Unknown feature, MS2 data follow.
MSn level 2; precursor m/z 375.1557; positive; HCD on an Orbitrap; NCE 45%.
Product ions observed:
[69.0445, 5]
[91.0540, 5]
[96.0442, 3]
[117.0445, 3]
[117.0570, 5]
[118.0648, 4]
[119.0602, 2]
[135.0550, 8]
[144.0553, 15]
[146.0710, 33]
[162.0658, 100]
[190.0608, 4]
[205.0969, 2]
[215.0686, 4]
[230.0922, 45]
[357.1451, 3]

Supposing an [M+H]+ ion, M works out to 375.1557 - 1.0073 = 374.1484 Da.
Q: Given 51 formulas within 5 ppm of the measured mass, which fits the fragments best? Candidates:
C12H22N8O4S -0.1 ppm, 80%
C15H18F4N6O +1.6 ppm, 76%
C20H18N6O2 -1.9 ppm, 100%
C11H20FN10O2P -2.2 ppm, 100%
C12H20ClFN10O -2.6 ppm, 100%
Parsimony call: C20H18N6O2 (-1.9 ppm, RDBE 15) beats C11H20FN10O2P, which covers the fragments equally but needs more heteroatom kinds.
Candidate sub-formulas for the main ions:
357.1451 C20H17N6O+, loss of water (H2O)
230.0922 C12H12N3O2+, loss of C8H7N3
146.0710 C8H8N3+, loss of C12H11N3O2
144.0553 C8H6N3+, loss of C12H13N3O2
91.0540 C7H7+, loss of C13H12N6O2
69.0445 C3H5N2+, loss of C17H14N4O2
Fragments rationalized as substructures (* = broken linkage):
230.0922 *C(=O)Nc1cc(-c2cccc(OC)c2)nn1C
146.0710 *c1cccc(-n2cccn2)n1
144.0553 *c1cccc(-n2cccn2)n1
69.0445 *n1cccn1
Taken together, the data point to COc1cccc(-c2cc(NC(=O)c3cccc(-n4cccn4)n3)n(C)n2)c1 (C20H18N6O2).
